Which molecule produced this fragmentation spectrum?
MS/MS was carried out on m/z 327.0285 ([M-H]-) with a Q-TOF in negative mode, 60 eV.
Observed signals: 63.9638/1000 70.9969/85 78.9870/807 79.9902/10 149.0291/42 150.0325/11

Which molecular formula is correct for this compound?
C13H13FN2O3S2
Tentative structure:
Cc1ncsc1C(=O)Nc1ccc(F)cc1CS(C)(=O)=O
